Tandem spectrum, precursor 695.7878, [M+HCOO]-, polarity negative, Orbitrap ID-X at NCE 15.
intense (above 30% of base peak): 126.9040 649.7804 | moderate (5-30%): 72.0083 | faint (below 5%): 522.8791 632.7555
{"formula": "C15H12I3NO4", "name": "liothyronine", "smiles": "c1(I)cc(CC(N)C(=O)O)cc(I)c1Oc1ccc(O)c(I)c1"}
